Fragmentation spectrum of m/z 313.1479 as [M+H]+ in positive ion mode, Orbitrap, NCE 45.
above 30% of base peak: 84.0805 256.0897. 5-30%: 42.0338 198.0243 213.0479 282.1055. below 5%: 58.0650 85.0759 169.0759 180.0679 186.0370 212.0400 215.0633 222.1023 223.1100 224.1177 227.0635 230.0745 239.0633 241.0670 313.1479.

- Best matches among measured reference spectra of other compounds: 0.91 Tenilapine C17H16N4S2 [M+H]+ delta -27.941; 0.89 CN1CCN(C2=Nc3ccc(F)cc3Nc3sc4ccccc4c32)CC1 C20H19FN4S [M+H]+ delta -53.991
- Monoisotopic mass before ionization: 312.1409
- Which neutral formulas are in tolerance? C17H20N4S (-0.8 ppm), C11H19F3N4O3 (-1.0 ppm), C14H27ClFO2P (-4.8 ppm); 16 CHNOPSFCl formulas within 5 ppm
- Provide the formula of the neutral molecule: C17H20N4S
- Translate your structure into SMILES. Cc1cc2c(s1)Nc1ccccc1N=C2N1CCN(C)CC1
- Name: olanzapine
